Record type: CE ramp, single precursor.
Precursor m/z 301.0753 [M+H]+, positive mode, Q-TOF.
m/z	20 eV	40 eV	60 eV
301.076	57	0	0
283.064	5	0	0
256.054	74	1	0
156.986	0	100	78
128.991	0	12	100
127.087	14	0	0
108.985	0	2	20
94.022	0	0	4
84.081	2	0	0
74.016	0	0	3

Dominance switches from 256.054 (C12H12ClFNO2+) to 128.991 (C6H3ClF+) across the collision energy range.
fragments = 256.054 C12H12ClFNO2+; 156.986 C7H3ClFO+; 128.991 C6H3ClF+; 127.087 C6H11N2O+
formula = C13H14ClFN2O3
smiles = NC(=O)C1(O)CCCN(C(=O)c2ccc(F)cc2Cl)C1
name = 1-(2-chloro-4-fluorobenzoyl)-3-hydroxypiperidine-3-carboxamide
